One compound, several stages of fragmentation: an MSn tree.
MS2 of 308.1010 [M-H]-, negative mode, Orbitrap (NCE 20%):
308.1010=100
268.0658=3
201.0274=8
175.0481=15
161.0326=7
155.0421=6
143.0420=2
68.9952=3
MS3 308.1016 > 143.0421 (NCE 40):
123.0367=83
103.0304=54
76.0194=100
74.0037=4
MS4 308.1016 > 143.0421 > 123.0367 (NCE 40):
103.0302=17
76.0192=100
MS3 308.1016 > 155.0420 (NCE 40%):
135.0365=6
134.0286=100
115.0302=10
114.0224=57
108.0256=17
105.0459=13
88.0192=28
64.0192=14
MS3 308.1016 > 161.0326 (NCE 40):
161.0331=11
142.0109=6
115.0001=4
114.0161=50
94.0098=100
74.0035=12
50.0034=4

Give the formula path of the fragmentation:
C15H13F3N3O- -(C9H8FNO)-> C6H5F2N2- -(FH)-> C6H4FN2-
C15H13F3N3O- -(C8H8FNO)-> C7H5F2N2-
C15H13F3N3O- -(C9H9NO)-> C6H4F3N2-
formula	C15H14F3N3O
smiles	O=C(CNc1ccc(C(F)(F)F)cn1)NCc1ccccc1
